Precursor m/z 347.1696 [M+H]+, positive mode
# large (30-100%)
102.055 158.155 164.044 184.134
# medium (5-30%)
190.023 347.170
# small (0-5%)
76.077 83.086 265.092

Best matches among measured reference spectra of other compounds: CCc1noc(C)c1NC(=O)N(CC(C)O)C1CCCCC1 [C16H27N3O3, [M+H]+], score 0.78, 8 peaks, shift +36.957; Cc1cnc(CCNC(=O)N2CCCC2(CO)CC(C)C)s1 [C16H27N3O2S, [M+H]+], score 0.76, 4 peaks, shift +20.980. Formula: C15H21F3N4O2. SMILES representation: CC(O)CN(C(=O)Nc1ccc(C(F)(F)F)nn1)C1CCCCC1. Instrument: Bruker timsTOF Pro 2. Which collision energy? 20 eV. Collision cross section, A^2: 180.9.
